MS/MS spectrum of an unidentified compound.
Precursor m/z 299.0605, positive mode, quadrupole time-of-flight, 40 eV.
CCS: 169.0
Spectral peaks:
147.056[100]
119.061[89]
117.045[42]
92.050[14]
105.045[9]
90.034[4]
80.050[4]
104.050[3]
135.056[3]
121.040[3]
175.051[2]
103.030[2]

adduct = [M+H]+
formula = C14H10N4O2S
smiles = Cc1ccn(Cc2nc(-c3ccsc3)no2)c(=O)c1C#N
